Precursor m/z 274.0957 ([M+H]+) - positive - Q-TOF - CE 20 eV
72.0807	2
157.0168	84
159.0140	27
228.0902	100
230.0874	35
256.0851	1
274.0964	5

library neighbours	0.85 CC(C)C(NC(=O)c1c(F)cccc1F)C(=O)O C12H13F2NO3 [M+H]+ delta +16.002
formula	C11H16ClN3O3
groups	carboxylic acid; amide; pyrazole; aryl chloride
smiles	Cc1c(Cl)c(C(=O)NC(C(=O)O)C(C)C)nn1C
name	(2R)-2-[(4-chloro-1,5-dimethyl-1H-pyrazol-3-yl)formamido]-3-methylbutanoic acid
